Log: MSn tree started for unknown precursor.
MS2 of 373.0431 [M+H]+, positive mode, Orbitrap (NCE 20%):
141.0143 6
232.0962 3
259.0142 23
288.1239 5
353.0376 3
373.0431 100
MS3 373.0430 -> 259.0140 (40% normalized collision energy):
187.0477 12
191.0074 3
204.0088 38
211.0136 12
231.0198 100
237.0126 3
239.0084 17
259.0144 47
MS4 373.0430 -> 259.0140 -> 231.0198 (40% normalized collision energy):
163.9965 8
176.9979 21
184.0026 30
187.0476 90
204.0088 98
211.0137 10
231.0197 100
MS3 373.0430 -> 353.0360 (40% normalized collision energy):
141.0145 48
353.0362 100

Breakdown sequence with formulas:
C16H10F5N2OS+ -(C3H5F3O)-> C13H5F2N2S+
C16H10F5N2OS+ -(FH)-> C16H9F4N2OS+
FORMULA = C16H9F5N2OS
SMILES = Nc1c(C(=O)c2ccc(F)cc2F)sc2nc(C(F)(F)F)cc(C)c12
